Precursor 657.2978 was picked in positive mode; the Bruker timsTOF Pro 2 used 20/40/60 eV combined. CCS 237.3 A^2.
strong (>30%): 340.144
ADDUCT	[2M+Na]+
FORMULA	C17H20FN3O2
PRECURSOR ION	C34H40F2N6NaO4+
